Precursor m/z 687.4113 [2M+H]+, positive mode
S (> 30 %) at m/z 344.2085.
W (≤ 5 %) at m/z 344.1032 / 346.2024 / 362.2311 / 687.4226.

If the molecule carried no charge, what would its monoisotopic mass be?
343.2008
Top-ranked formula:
C18H25N5O2
Which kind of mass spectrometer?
Bruker timsTOF Pro 2
CE:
20 eV
CCS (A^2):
251.0
